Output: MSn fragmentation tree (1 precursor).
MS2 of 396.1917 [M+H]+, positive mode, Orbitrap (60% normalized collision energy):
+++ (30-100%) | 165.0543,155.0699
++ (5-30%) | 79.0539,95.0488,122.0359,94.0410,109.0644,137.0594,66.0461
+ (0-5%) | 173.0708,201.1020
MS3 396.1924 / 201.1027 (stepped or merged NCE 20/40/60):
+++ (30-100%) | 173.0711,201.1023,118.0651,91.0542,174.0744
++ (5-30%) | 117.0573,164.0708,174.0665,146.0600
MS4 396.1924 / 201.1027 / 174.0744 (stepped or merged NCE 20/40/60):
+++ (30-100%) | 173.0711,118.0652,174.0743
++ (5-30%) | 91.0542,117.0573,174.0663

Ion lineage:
C22H26N3O4+, minus C10H13NO3 gives C12H13N2O+
So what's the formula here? C22H25N3O4. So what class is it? Piperazines. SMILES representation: C1(=O)CCc2cc(N3CCN(C(=O)c4ccc(OC)c(OC)c4)CC3)ccc2N1. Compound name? vesnarinone.
